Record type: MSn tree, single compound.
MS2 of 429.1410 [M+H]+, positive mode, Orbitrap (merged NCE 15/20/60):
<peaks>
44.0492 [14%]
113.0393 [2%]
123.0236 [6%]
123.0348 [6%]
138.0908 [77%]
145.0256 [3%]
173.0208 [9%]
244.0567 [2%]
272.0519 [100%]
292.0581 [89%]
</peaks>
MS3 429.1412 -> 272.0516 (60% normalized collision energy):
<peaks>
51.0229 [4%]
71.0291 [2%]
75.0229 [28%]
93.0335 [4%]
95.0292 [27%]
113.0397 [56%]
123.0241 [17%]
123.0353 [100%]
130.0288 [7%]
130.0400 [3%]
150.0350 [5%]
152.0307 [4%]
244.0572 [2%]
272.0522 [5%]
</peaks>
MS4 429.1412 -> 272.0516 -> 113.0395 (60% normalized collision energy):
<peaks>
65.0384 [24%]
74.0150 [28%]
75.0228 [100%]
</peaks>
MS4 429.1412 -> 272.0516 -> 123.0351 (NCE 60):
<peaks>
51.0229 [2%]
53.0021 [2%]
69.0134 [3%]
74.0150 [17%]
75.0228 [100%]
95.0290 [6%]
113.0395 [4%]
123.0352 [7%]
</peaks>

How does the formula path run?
C23H20F3N2O3+ -(C8H12FNO)-> C15H8F2NO2+
FORMULA	C23H19F3N2O3
SMILES	FC(F)(F)c1ccccc1C(=O)Nc1ccccc1C(=O)NCCOc1ccccc1
